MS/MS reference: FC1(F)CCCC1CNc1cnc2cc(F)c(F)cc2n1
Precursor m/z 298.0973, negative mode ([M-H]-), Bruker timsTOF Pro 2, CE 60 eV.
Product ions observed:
Mz: [153.027,138.016,172.032,180.039,113.014,133.021,178.022,158.016,98.004,192.037,145.020,125.014,203.042,74.004,229.058,65.040,159.024,217.048,137.005]
intensity: [1.00,0.51,0.38,0.32,0.29,0.26,0.19,0.13,0.11,0.10,0.09,0.07,0.06,0.05,0.03,0.03,0.02,0.02,0.02]
annotation: [null,null,"C9H3FN3-","C8H4F2N3-",null,null,"C8H2F2N3-","C8HFN3-",null,"C9H4F2N3-","C8H2FN2-","C8HN2-","C11H5F2N2-",null,"C13H7F2N2-","C5H5-",null,null,null]
Collision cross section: 162.0
